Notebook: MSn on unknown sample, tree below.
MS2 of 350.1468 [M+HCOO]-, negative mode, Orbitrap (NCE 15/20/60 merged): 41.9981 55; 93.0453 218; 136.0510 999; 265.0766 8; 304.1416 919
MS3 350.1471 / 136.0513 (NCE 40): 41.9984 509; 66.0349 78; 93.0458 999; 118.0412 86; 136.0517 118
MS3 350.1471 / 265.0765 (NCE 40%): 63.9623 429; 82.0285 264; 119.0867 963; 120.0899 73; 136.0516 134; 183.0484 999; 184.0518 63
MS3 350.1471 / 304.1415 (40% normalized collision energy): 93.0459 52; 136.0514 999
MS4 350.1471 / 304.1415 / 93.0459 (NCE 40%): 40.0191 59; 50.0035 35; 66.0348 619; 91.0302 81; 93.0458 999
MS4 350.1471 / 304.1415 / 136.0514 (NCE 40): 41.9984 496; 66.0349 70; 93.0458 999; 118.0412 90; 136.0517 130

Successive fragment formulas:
C15H20N5O5-, minus C9H14N2O4 gives C6H6N3O-
C15H20N5O5-, minus CH2O2 gives C14H18N5O3-, minus C9H13N3O3 gives C5H5N2-
C15H20N5O5-, minus CH2O2 gives C14H18N5O3-, minus C8H12N2O2 gives C6H6N3O-
FORMULA	C14H19N5O3
SMILES	CCC(=O)N1CCC(NC(=O)Nc2ccc(C(N)=O)nc2)C1
